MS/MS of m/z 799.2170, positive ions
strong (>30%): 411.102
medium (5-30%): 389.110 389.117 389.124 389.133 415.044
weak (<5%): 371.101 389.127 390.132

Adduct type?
[2M+Na]+
Mass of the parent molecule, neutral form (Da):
388.1127
What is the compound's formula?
C16H24N2O5S2
How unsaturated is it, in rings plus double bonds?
6
Which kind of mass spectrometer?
Bruker timsTOF Pro 2
CE:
stepped 20/40/60 eV
Collision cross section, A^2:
281.9
